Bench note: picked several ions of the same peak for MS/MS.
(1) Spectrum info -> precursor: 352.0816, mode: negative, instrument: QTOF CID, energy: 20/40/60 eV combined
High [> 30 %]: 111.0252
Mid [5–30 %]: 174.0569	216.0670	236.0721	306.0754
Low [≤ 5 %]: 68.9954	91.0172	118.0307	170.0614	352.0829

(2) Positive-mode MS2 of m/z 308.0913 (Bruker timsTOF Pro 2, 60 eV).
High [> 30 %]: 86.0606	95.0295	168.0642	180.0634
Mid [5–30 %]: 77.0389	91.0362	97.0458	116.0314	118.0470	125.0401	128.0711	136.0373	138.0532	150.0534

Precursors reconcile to 307.0834 from 352.0816 as [M+HCOO]-, 307.0840 from 308.0913 as [M+H]+.
Q: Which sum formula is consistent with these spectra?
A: C13H13F4NO3
Q: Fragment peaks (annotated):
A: from the [M+HCOO]- precursor, 306.0754 C13H12F4NO3-; 236.0721 C12H11FNO3-; 216.0670 C12H10NO3-; 174.0569 C7H9FNO3-; 111.0252 C6H4FO-
Q: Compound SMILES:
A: C(Oc1ccccc1F)C(=O)N1CCC(O)(C(F)(F)F)C1
